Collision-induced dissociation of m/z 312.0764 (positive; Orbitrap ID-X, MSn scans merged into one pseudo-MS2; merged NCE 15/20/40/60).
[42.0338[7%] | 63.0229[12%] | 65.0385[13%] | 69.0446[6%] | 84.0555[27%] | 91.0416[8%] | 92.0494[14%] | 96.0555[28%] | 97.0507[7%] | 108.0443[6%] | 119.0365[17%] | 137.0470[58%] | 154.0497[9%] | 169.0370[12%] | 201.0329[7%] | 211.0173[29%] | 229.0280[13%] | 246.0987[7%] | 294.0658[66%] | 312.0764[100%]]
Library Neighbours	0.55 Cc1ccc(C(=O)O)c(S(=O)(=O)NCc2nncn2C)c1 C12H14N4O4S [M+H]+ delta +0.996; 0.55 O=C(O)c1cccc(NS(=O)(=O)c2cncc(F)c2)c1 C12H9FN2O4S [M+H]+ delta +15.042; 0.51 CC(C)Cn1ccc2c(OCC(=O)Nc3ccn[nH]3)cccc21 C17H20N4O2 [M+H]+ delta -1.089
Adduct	[M+H]+
Formula	C11H13N5O4S
Neutral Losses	H2O (water) to 294.0658
Smiles	Cc1ncc(S(=O)(=O)NCc2nncn2C)cc1C(=O)O
